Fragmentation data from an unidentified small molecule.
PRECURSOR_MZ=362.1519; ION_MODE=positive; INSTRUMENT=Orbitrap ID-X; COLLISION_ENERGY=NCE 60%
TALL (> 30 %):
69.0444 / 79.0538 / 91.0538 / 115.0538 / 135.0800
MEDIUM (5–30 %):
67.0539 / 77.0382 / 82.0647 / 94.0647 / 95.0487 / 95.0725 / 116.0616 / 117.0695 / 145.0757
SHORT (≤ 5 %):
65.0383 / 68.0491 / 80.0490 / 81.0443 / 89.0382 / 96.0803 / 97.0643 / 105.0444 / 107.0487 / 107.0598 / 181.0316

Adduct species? [M+H]+
Neutral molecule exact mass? 361.1460
Determine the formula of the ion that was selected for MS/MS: C18H24N3O3S+
For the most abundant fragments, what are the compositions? 145.0757 C9H9N2+; 115.0538 C9H7+; 95.0725 C6H9N+; 95.0487 C6H7O+; 94.0647 C6H8N+; 91.0538 C7H7+; 79.0538 C6H7+; 69.0444 C3H5N2+
Fragment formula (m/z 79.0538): C6H7+
Product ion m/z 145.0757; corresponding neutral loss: C9H15NO3S
Telltale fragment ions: 91.0538 = benzyl/tropylium
Predicted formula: C18H23N3O3S
What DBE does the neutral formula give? 9
Which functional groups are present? alcohol, sulfonamide, benzene ring, pyrazole
Structure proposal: O=S(=O)(NC1CC(Cn2cccn2)CC1O)c1cccc(C2CC2)c1
